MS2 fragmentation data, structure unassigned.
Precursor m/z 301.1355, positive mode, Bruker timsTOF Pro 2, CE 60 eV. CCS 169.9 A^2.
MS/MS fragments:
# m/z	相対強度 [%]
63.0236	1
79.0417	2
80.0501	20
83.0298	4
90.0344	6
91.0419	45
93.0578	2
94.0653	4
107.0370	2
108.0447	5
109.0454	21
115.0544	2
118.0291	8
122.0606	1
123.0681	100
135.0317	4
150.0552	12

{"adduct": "[M+H]+", "formula": "C17H17FN2O2", "smiles": "c1cc(OC)cnc1CC(=O)N1CCC1c1ccccc1F"}
